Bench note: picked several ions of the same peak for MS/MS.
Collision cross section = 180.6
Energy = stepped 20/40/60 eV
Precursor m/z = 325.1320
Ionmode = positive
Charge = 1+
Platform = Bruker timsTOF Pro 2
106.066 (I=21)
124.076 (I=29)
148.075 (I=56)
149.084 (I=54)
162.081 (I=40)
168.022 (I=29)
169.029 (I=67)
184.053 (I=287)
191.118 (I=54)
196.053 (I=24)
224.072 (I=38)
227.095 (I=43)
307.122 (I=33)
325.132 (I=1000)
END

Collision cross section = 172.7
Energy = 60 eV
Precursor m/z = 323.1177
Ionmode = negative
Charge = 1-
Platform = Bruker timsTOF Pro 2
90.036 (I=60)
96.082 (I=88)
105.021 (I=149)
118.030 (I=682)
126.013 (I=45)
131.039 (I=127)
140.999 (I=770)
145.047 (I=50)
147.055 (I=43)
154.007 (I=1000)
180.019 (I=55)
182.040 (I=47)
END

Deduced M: 324.1247 from 325.1320 as [M+H]+, 324.1250 from 323.1177 as [M-H]-.
Which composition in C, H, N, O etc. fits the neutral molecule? C16H21ClN2O3. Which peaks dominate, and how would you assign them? from the [M+H]+ precursor, 307.122 C16H20ClN2O2+, 227.095 C11H16ClN2O+, 191.118 C11H15N2O+, 184.053 C9H11ClNO+, 148.075 C9H10NO+. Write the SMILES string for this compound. COc1ccc(Cl)c(N2CCN(CC3CC3C(=O)O)CC2)c1. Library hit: rac-(1R,2R)-2-{[4-(2-chloro-5-methoxyphenyl)piperazin-1-yl]methyl}cyclopropane-1-carboxylic acid.
